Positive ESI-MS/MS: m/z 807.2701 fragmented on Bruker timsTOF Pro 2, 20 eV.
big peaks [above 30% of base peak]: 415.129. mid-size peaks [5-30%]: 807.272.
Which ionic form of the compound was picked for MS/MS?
[2M+Na]+
Neutral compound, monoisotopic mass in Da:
392.1406
Elemental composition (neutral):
C19H24N2O5S
